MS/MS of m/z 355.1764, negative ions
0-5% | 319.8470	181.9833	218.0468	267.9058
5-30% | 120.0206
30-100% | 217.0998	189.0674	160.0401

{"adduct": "[M-H]-", "formula": "C19H24N4O3", "smiles": "O=C(c1ccc(O)cc1)N1CCN(Cc2nc(C3CCCC3)no2)CC1", "name": "4-{4-[(3-cyclopentyl-1,2,4-oxadiazol-5-yl)methyl]piperazine-1-carbonyl}phenol", "instrument": "Bruker timsTOF Pro 2", "collision_energy": "40 eV", "ccs": "214.3"}
